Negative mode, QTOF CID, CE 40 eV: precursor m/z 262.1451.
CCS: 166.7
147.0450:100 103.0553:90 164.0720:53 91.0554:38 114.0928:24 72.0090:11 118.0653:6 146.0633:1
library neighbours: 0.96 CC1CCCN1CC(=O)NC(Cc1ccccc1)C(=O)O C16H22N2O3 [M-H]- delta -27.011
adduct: [M-H]-
candidate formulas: C15H21NO3 (+0.9 ppm), C13H23F2NS (+1.7 ppm), C10H22ClN5O (+4.1 ppm), C9H22N5O2P (+4.8 ppm); 8 CHNOPSFCl formulas within 10 ppm
formula: C15H21NO3
rdbe: 6
smiles: CC(C)CCC(=O)NC(Cc1ccccc1)C(=O)O
